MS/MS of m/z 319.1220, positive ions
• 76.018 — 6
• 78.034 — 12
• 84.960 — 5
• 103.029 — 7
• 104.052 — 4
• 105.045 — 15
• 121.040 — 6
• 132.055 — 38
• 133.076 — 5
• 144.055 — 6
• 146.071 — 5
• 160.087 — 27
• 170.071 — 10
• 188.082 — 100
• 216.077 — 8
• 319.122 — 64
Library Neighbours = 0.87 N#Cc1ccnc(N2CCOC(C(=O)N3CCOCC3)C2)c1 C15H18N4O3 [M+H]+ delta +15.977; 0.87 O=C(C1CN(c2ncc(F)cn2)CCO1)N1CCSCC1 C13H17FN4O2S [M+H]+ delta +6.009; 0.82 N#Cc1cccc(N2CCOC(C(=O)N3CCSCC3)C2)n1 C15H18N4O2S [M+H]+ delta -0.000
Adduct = [M+H]+
Neutral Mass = 318.1150
Candidate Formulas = C15H18N4O2S (-1.0 ppm), C14H22O6S (+3.2 ppm), C11H21ClF2N2O4 (-3.4 ppm); 28 CHNOPSFCl formulas within 5 ppm
Formula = C15H18N4O2S
Rdbe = 9
Smiles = N#Cc1cccnc1N1CCOC(C(=O)N2CCSCC2)C1
Name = 2-[2-(Thiomorpholine-4-carbonyl)morpholin-4-yl]pyridine-3-carbonitrile
Instrument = Orbitrap ID-X, MSn scans merged into one pseudo-MS2
Collision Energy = NCE 20/30/40/60 merged
